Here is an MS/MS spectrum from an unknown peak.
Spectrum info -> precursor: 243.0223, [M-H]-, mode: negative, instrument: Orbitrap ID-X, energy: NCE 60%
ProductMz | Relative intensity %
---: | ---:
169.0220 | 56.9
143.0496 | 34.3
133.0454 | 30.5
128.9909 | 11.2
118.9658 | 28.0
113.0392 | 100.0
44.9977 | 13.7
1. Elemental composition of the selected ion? C11H9ClFO3-
2. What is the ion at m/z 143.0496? C10H7O-
3. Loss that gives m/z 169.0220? C2H2O3
4. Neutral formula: C11H10ClFO3
5. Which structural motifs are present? carboxylic acid, benzene ring, aryl fluoride, aryl chloride
6. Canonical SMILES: O=C(O)C1CCOC1c1ccc(Cl)c(F)c1
